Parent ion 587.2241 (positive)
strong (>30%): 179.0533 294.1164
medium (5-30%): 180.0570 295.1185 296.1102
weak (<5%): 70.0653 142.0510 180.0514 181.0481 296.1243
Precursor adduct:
[2M+H]+
Monoisotopic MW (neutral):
293.1086
Molecular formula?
C15H19NO3S
What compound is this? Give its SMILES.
CC1CCc2sc(C(=O)N3CCC(C(=O)O)C3)cc2C1
MS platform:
Bruker timsTOF Pro 2
Collision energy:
20/40/60 eV combined
CCS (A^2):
237.8
